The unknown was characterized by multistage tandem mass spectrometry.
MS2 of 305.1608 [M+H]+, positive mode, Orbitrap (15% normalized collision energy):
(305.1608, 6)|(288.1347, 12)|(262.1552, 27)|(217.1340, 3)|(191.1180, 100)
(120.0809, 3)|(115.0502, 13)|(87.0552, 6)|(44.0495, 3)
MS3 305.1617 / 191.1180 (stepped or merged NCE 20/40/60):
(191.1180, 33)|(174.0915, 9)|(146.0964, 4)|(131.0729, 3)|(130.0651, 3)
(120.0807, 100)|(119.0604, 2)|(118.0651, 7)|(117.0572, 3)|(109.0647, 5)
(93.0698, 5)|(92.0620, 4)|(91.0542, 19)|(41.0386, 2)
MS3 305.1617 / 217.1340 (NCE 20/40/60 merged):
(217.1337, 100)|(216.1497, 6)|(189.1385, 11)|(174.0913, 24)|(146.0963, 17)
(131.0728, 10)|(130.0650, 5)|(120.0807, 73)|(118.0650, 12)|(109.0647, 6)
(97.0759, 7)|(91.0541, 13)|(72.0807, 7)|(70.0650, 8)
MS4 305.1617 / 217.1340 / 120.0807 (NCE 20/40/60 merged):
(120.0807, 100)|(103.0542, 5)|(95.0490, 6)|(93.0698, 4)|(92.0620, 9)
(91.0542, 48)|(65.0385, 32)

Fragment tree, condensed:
C15H21N4O3+, minus C4H6N2O2 gives C11H15N2O+
C15H21N4O3+, minus C2H4N2O2 gives C13H17N2O+, minus C5H7NO gives C8H10N+
Neutral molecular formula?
C15H20N4O3
Proposed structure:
Cc1ccc(N2CCC(NC(=O)C(C)NC(N)=O)C2=O)cc1
